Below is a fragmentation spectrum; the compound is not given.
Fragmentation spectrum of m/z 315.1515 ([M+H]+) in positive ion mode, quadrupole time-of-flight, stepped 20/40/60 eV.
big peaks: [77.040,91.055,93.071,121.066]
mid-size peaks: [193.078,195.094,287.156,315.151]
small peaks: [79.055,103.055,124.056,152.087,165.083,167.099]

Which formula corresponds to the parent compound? C18H19FN2O2. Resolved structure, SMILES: C1CN(Cc2ccc(CO)cc2)C(c2ccccc2F)C(=O)N1.
